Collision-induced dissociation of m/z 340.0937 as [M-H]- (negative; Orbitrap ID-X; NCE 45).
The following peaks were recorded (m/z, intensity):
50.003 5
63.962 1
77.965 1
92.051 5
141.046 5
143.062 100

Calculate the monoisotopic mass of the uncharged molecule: 341.1010
What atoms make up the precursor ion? C15H16F2N3O2S-
Which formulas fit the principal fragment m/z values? 143.062 C9H7N2-, 141.046 C9H5N2-, 92.051 C6H6N-, 50.003 C3N-
Propose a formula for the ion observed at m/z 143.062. C9H7N2-
Single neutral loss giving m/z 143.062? C6H9F2NO2S
What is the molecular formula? C15H17F2N3O2S
Index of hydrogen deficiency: 8
Functional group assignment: sulfonamide; benzene ring; pyrazole
2D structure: O=S(=O)(NC1CCC(F)(F)CC1)c1cnn(-c2ccccc2)c1
